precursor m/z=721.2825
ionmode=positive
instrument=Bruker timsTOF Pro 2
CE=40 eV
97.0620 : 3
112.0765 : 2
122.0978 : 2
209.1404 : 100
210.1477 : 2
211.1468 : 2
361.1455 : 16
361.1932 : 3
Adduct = [2M+H]+
Formula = C16H20N6O2S
Smiles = CC(c1nc(-c2cccs2)no1)N1CCCC(O)(Cn2ccnn2)C1
